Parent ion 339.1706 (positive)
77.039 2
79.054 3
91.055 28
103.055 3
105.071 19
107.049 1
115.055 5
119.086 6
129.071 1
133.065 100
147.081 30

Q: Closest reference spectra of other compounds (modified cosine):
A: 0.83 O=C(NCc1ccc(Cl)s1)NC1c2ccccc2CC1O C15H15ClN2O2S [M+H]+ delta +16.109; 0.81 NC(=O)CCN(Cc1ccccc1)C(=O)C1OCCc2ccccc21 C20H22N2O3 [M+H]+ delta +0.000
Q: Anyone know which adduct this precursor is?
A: [M+H]+
Q: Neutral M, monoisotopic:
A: 338.1630
Q: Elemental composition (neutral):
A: C20H22N2O3
Q: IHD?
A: 11
Q: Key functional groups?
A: alcohol; urea; benzene ring
Q: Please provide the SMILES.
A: CC(NC(=O)NC1c2ccccc2CC1O)C1COc2ccccc21
Q: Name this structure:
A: 1-[1-(2,3-dihydro-1-benzofuran-3-yl)ethyl]-3-[(1R,2S)-2-hydroxy-2,3-dihydro-1H-inden-1-yl]urea
Q: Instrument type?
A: Bruker timsTOF Pro 2
Q: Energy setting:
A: 40 eV
Q: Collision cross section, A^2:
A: 175.8
